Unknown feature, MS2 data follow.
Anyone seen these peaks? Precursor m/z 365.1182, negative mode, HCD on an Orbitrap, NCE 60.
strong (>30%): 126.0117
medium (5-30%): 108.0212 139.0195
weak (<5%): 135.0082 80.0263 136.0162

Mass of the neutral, [M-H]- basis: 365.1182 + 1.0073 = 366.1255 Da
Formula: C22H19FO4, -3.4 ppm, RDBE 13 (one of 55 candidates at 5 ppm).
Main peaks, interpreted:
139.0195 C7H4FO2-, loss of C15H14O2
136.0162 C7H4O3-, loss of C15H14FO
135.0082 C7H3O3-, loss of C15H15FO
126.0117 C6H3FO2-, loss of C16H15O2
108.0212 C6H4O2-, loss of C16H14FO2
Each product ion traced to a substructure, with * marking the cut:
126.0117 *Oc1ccc(O*)c(F)c1
Best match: Cc1ccccc1-c1cccc(COc2ccc(OCC(=O)O)c(F)c2)c1 [C22H19FO4]
